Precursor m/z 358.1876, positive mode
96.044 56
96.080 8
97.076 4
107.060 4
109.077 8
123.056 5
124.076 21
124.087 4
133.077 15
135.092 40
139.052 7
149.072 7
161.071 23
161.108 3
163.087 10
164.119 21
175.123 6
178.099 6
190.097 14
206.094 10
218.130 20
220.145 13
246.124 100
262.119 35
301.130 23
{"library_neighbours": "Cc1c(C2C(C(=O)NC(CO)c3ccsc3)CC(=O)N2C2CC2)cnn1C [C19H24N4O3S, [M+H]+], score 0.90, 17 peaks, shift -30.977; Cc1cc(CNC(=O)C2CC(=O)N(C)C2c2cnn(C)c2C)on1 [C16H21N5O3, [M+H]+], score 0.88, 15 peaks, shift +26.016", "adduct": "[M+H]+", "candidate_formulas": "C18H23N5O3 (+0.7 ppm), C12H29Cl2N7O (-2.1 ppm), C14H27F3N3O2P (+2.9 ppm), C12H24N9O2P (+3.5 ppm); 45 CHNOPSFCl formulas within 10 ppm", "formula": "C18H23N5O3", "fragments": "301.130 C15H17N4O3+; 262.119 C13H16N3O3+; 246.124 C13H16N3O2+; 164.119 C9H14N3+; 161.071 C9H9N2O+; 135.092 C8H11N2+; 124.076 C7H10NO+; 96.044 C5H6NO+", "smiles": "Cc1ncc(CNC(=O)C2CC(=O)N(C3CC3)C2c2cnn(C)c2C)o1", "instrument": "Bruker timsTOF Pro 2", "collision_energy": "20/40/60 eV combined", "ccs": "178.6"}
